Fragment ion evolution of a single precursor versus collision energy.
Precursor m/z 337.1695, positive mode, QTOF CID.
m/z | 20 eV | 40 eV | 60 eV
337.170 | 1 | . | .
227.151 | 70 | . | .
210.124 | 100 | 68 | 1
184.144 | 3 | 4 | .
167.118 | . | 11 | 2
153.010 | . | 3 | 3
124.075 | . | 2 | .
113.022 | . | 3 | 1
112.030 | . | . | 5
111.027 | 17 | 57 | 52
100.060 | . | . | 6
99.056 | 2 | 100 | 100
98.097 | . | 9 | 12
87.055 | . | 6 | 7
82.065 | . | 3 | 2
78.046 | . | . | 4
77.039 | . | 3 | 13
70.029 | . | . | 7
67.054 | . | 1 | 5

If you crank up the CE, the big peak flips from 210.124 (C10H16N3O2+) to 99.056 (C4H7N2O+).
1. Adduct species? [M+H]+
2. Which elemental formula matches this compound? C16H24N4O2S
3. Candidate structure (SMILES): CC(NC(=O)N1CCC(CN2CCNC2=O)CC1)c1ccsc1
